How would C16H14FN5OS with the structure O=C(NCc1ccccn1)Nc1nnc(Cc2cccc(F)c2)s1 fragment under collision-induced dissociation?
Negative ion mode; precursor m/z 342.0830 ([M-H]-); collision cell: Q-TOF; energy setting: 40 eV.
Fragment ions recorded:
pico 72.9861 intens. 53
pico 134.0411 intens. 15
pico 166.0125 intens. 33
pico 175.0633 intens. 3
pico 208.0347 intens. 100 = C9H7FN3S-
pico 209.0330 intens. 3
